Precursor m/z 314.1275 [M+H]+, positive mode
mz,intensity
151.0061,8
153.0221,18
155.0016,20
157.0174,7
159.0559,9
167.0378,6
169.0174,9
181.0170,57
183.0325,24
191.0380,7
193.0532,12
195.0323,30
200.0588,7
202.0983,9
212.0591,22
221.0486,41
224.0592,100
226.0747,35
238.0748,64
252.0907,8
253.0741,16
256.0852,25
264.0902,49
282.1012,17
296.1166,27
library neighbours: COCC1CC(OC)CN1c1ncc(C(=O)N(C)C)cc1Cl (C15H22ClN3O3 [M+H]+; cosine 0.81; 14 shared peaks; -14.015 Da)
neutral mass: 313.1193
formula: C14H20ClN3O3
precursor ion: C14H21ClN3O3+
fragments: 238.0748 C11H13ClN3O+, 224.0592 C10H11ClN3O+, 181.0170 C8H6ClN2O+
smiles: COC1CC(CO)N(c2ncc(C(=O)N(C)C)cc2Cl)C1
instrument: Bruker timsTOF Pro 2
collision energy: 40 eV
ccs: 173.8
